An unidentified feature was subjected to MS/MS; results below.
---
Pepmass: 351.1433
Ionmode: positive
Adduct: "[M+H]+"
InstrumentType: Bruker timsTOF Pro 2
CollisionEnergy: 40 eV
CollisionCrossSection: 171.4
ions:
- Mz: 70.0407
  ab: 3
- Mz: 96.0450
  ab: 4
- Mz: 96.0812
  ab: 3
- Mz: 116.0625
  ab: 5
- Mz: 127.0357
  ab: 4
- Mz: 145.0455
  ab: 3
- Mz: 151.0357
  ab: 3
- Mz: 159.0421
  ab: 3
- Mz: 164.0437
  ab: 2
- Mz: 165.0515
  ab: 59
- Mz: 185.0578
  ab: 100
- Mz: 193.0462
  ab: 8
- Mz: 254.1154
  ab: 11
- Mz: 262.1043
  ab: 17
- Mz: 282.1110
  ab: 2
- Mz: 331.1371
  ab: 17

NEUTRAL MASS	350.1354
PRECURSOR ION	C17H18F3N4O+
FORMULA	C17H17F3N4O
RDBE	10
SMILES	O=C(N1CCC(n2cncn2)C1)C1(c2ccc(C(F)(F)F)cc2)CC1
